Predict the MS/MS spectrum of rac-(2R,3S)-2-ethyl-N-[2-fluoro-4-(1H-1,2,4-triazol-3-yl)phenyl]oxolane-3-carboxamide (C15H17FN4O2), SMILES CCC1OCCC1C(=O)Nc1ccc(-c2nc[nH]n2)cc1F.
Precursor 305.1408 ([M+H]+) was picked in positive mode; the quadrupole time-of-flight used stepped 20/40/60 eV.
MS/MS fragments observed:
305.141; 100 = C15H18FN4O2+ | 179.073; 69 = C8H8FN4+ | 205.053; 57 = C9H6FN4O+ | 152.062; 14 | 180.069; 13 | 177.057; 11 = C8H6FN4+ | 287.130; 11 = C15H16FN4O+ | 163.031; 10 | 137.052; 7 | 178.041; 7 | 110.040; 6 = C6H5FN+ | 150.044; 5 | 108.025; 5 = C6H3FN+ | 69.034; 4 = C4H5O+ | 125.052; 4 | 219.104; 3 = C11H12FN4+ | 132.056; 3 | 81.070; 3 = C6H9+ | 136.044; 3 | 90.034; 2 = C6H4N+
CCS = 178.5
